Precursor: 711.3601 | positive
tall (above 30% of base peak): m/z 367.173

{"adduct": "[2M+Na]+", "neutral_mass": "344.1848", "formula": "C18H24N4O3", "instrument": "Bruker timsTOF Pro 2", "collision_energy": "stepped 20/40/60 eV", "ccs": "262.4"}
